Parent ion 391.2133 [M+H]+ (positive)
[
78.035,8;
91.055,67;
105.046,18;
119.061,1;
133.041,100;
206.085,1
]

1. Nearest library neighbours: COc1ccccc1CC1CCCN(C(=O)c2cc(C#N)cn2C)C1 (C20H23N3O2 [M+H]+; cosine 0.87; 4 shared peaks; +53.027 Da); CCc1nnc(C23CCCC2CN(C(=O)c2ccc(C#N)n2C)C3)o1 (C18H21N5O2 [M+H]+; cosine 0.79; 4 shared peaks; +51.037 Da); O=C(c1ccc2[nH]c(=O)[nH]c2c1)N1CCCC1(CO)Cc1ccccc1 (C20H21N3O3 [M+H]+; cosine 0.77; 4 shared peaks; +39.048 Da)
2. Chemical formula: C23H26N4O2
3. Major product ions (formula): 133.041 C7H5N2O+; 105.046 C6H5N2+; 91.055 C7H7+; 78.035 C5H4N+
4. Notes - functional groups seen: amide, nitrile, benzene ring, piperidine
5. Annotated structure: Cn1cc(C#N)cc1C(=O)N1CCC(C(=O)N(Cc2ccccc2)C2CC2)CC1
6. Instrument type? Bruker timsTOF Pro 2
7. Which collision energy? 60 eV
8. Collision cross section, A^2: 193.0
